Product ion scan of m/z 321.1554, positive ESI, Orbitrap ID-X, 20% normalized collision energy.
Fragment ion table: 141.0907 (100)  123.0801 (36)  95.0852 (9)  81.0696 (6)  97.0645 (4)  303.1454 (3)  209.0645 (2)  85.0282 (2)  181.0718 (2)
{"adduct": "[M+H]+", "formula": "C15H20N4O4", "smiles": "Cn1ncc2c(=O)[nH]c(COC(=O)CCC3CCCCO3)nc21"}
